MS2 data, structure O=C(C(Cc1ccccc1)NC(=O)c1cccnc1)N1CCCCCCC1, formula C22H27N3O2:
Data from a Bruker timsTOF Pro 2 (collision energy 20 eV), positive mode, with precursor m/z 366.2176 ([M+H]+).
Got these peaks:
strong (>30%): 114.128 225.103
medium (5-30%): 366.218 253.098
weak (<5%): 106.029
Collision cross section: 199.2
